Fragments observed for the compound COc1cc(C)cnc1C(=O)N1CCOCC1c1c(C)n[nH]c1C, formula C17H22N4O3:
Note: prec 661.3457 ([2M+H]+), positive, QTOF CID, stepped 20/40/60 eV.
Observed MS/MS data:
-----
92.0500 <3> (C6H6N+)
122.0609 <3> (C7H8NO+)
149.0716 <8> (C8H9N2O+)
150.0555 <10> (C8H8NO2+)
193.0977 <90> (C10H13N2O2+)
331.1768 <100> (C17H23N4O3+)
-----
CCS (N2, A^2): 253.2
